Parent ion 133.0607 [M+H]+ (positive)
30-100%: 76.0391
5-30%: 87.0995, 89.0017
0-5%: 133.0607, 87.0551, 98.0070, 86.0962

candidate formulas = C4H8N2O3 (-0.5 ppm)
formula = C4H8N2O3
smiles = NCC(=O)NCC(=O)O
name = Glycylglycine
instrument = Orbitrap ID-X
collision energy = 20% (normalized)
